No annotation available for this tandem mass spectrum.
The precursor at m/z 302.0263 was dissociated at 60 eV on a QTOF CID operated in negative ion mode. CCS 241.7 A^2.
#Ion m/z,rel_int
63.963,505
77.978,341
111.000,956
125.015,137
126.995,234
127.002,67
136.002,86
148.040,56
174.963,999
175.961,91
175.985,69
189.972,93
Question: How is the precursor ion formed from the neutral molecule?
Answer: [M-H]-
Question: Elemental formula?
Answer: C12H14ClNO4S
Question: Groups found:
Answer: carboxylic acid, sulfonamide, benzene ring, aryl chloride
Question: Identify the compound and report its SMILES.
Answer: CC1(NS(=O)(=O)c2cc(Cl)ccc2C(=O)O)CCC1
